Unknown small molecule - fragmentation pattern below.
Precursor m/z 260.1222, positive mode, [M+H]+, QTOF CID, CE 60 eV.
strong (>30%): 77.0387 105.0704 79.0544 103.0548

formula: C14H17N3S
name: 3-methyl-5-{[(2-methylphenyl)methyl]sulfanyl}-4-(prop-2-en-1-yl)-4H-1,2,4-triazole
smiles: C=CCn1c(C)nnc1SCc1ccccc1C
